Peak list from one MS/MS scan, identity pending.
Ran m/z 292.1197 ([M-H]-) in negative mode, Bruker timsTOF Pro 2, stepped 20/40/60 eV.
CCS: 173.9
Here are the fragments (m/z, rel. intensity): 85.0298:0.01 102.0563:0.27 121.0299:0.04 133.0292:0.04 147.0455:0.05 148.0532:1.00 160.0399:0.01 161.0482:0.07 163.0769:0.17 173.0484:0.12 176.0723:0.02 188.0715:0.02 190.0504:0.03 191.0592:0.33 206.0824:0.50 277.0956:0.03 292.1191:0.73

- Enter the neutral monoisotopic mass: 293.1263
- Annotated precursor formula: C15H18NO5-
- For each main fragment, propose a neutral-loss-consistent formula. 206.0824 C11H12NO3-, 191.0592 C10H9NO3-, 148.0532 C9H8O2-
- Which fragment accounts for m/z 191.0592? C10H9NO3-
- To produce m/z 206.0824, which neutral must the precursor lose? C4H6O2
- What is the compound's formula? C15H19NO5
- Total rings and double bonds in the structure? 7
- Present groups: carboxylic acid; amide; methoxy; benzene ring
- Write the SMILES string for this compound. COc1ccc2c(c1)CC(C(=O)NCC(C)C(=O)O)CO2
- What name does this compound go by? 3-[(6-methoxy-3,4-dihydro-2H-1-benzopyran-3-yl)formamido]-2-methylpropanoic acid
